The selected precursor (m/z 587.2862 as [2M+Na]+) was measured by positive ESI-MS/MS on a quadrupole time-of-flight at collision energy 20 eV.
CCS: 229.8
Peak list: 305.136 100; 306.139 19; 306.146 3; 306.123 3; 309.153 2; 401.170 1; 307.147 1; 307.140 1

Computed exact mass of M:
282.1481
Which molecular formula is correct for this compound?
C16H18N4O
Label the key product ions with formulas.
305.136 C16H18N4NaO+
